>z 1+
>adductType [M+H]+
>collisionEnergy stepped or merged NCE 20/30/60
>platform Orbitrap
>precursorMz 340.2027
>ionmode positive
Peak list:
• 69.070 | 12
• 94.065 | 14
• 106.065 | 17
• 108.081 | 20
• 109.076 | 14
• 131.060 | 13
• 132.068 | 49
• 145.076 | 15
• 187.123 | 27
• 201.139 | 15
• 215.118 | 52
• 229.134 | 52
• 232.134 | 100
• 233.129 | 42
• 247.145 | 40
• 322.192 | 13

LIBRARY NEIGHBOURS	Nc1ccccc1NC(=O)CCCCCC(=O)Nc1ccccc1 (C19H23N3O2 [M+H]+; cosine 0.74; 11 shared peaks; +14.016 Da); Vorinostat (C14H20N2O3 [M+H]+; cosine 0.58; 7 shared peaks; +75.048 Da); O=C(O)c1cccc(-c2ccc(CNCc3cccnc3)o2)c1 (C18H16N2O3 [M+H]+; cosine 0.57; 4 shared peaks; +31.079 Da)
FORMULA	C20H25N3O2
PRECURSOR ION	C20H26N3O2+
RDBE	10
